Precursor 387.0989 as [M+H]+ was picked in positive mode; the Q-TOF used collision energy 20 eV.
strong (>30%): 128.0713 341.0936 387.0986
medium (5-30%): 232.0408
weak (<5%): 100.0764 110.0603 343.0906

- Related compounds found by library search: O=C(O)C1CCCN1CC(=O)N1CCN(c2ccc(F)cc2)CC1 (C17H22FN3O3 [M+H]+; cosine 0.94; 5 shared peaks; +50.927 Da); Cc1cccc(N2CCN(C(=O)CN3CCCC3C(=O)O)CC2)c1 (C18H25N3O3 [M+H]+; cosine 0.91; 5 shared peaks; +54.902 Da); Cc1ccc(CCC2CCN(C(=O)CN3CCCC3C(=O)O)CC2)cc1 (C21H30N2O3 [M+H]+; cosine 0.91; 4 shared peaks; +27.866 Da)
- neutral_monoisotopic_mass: 386.0912
- So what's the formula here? C16H20Cl2N4O3
- Functional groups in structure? carboxylic acid, amide, tertiary amine, pyridine, piperazine, pyrrolidine, aryl chloride
- Any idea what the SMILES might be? O=C(O)C1CCCN1CC(=O)N1CCN(c2ncc(Cl)cc2Cl)CC1
- Which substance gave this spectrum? (2R)-1-{2-[4-(3,5-dichloropyridin-2-yl)piperazin-1-yl]-2-oxoethyl}pyrrolidine-2-carboxylic acid
